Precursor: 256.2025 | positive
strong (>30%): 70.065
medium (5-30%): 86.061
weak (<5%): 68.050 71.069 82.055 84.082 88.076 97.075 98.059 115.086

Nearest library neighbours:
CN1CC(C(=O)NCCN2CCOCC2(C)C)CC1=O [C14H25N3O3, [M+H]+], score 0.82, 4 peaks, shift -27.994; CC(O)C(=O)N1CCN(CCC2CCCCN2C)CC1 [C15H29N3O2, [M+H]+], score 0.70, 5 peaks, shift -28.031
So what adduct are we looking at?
[M+H]+
Identify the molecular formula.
C13H25N3O2
Structure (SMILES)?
CCN(CC(=O)NC1CC1)CC(=O)NC(C)(C)C
Instrument:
Bruker timsTOF Pro 2
Energy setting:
60 eV
CCS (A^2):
167.4
